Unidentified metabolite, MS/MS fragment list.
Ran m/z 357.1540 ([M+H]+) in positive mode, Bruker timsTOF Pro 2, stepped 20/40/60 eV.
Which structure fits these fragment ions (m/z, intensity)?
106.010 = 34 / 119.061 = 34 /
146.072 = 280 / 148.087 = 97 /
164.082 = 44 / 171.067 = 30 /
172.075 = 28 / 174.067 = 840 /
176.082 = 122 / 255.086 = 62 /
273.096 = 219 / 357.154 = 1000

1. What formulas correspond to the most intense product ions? 273.096 C11H12F3N4O+; 255.086 C11H10F3N4+; 176.082 C9H10N3O+; 148.087 C8H10N3+; 106.010 C3H2F2NO+
2. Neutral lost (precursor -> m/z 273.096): C5H8O
3. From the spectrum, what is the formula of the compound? C16H19F3N4O2
4. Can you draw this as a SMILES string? Cc1nn(C)c2ncc(C(=O)N(CC(F)(F)F)C3CCCOC3)cc12
